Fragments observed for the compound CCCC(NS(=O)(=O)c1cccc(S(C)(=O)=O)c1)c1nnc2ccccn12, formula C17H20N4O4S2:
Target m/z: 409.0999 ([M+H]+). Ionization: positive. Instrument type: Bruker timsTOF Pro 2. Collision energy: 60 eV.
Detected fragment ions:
strong (>30%): 93.045 120.056 [C6H6N3+] 132.056 [C7H6N3+] 133.064 174.103 [C10H12N3+]
medium (5-30%): 66.034 78.034 107.049 109.011 [C6H5S+] 147.067 [C7H7N4+] 155.017 [C7H7O2S+] 158.072 [C9H8N3+] 159.079 183.023
weak (<5%): 106.041 146.072 [C8H8N3+]
